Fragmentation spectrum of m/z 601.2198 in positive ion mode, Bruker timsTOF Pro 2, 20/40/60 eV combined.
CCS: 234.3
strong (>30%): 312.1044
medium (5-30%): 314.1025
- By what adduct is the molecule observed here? [2M+Na]+
- Formula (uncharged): C13H20FNO3S
